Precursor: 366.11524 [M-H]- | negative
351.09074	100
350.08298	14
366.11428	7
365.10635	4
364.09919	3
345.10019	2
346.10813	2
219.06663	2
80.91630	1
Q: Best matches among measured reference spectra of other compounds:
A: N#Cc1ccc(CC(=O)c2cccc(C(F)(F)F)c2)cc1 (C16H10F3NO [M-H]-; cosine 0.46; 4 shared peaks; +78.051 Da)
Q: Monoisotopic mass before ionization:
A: 367.1233
Q: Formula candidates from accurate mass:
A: C12H20F2N5O4P (+1.1 ppm), C22H14FN5 (-2.2 ppm), C11H25ClF2N3O4P (-3.8 ppm); 48 CHNOPSFCl formulas within 5 ppm
Q: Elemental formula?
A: C22H14FN5
Q: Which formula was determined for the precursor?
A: C22H13FN5-
Q: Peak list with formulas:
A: 351.09074 C21H10FN5-, 350.08298 C21H9FN5-
Q: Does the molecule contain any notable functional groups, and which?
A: benzene ring, pyridine, indole, imidazole, aryl fluoride
Q: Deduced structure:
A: Cc1[nH]c2ccc(F)cc2c1-c1nc2c3cccnc3c3ncccc3c2[nH]1
Q: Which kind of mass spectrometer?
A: Orbitrap ID-X
Q: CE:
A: 60% (normalized)
